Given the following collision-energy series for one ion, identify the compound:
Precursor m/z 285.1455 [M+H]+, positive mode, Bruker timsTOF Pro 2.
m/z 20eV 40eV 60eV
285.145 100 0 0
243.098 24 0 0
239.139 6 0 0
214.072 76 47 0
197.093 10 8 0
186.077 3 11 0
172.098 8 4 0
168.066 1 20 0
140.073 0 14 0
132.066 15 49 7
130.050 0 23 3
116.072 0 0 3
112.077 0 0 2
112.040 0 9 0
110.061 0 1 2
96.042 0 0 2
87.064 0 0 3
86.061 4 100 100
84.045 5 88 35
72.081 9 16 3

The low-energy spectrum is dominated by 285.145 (C13H21N2O5+), the high-energy spectrum by 86.061 (C4H8NO+).
Q: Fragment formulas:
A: 243.098 C10H15N2O5+, 214.072 C9H12NO5+, 197.093 C9H13N2O3+, 186.077 C8H12NO4+, 168.066 C8H10NO3+, 140.073 C7H10NO2+, 132.066 C5H10NO3+, 130.050 C5H8NO3+
Q: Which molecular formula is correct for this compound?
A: C13H20N2O5
Q: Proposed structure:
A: CC(C)N1CC(C(=O)N2CCOCC2C(=O)O)CC1=O
